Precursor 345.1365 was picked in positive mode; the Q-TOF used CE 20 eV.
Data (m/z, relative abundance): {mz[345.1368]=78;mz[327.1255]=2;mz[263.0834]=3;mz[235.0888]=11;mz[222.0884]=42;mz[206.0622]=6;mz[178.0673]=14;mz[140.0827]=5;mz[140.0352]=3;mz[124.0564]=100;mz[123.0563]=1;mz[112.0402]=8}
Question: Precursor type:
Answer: [M+H]+
Question: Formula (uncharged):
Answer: C17H17FN4O3
Question: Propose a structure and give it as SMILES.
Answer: O=C(NCc1nc(C2CC2)no1)C1CC(=O)N(c2ccc(F)cc2)C1
